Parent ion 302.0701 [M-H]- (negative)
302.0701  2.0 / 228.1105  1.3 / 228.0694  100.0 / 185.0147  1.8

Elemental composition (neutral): C12H17NO6S. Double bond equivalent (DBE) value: 5. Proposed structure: Cc1cc(S(=O)(=O)NOCC(=O)O)ccc1OC(C)C. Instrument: Orbitrap ID-X. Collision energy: 15% (normalized).
